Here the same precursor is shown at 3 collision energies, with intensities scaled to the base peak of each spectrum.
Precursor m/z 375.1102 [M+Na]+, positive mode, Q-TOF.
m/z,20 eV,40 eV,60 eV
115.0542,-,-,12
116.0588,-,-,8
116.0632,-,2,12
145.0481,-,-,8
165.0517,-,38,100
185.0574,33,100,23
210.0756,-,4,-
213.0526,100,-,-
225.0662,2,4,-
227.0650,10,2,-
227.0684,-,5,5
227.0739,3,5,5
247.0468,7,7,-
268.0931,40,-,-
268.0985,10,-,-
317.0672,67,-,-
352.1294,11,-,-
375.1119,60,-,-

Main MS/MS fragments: 317.0672 C12H14N4NaO3S+; 116.0632 C9H8+; 115.0542 C9H7+
Based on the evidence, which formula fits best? C15H20N4O4S
Deduced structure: COC(C)c1noc(CN2CCCc3ccc(S(N)(=O)=O)cc32)n1
